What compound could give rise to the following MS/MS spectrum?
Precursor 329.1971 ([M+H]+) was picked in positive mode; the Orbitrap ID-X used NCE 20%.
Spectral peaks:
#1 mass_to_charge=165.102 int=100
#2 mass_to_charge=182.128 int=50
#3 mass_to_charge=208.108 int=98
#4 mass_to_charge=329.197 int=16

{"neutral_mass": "328.1899", "precursor_ion": "C18H25N4O2+", "fragments": "208.108 C10H14N3O2+, 182.128 C9H16N3O+, 165.102 C9H13N2O+", "formula": "C18H24N4O2", "rdbe": "9", "groups": "urea; benzene ring; piperidine", "smiles": "Cc1c(C2CCN(C(=O)NCCc3ccccc3)CC2)noc1N", "name": "4-(5-AMINO-4-METHYL-1,2-OXAZOL-3-YL)-N-(2-PHENYLETHYL)PIPERIDINE-1-CARBOXAMIDE"}
